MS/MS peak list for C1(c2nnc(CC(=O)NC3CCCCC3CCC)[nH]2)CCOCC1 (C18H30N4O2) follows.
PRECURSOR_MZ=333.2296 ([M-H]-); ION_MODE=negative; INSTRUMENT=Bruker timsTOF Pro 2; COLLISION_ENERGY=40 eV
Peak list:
# Abundant, >30%
136.088 [C7H10N3-] / 166.098 [C8H12N3O-]
# Less abundant, 5-30%
121.064 [C8H9O-] / 148.088 [C8H10N3-] / 333.230 [C18H29N4O2-]
# Low abundance, <5%
164.083 [C8H10N3O-]
Ion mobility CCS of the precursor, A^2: 189.1
